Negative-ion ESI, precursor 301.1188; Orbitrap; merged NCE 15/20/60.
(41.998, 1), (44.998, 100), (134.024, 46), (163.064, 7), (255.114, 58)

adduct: [M+HCOO]-
candidate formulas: C12H20ClF3 (+0.1 ppm), C15H16N2O2 (-2.3 ppm), C8H16N8S (-4.9 ppm); 9 CHNOPSFCl formulas within 5 ppm
formula: C15H16N2O2
smiles: CCC(=O)Nc1cccc(OCc2cccnc2)c1
